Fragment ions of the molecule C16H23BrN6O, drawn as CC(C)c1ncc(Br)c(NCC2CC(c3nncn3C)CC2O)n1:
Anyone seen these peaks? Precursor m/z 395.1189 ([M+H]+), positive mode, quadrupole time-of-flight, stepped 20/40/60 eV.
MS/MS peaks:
strong (>30%): 162.103 [C9H12N3+] 395.119 [C16H24BrN6O+]
medium (5-30%): 147.080 216.014 [C7H11BrN3+] 228.014 [C8H11BrN3+] 377.110 [C16H22BrN6+]
weak (<5%): 79.055 [C6H7+] 84.057 [C3H6N3+] 146.072 [C8H8N3+] 150.103 [C8H12N3+] 200.991 297.182 [C16H21N6+]
Ion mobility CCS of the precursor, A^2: 180.9
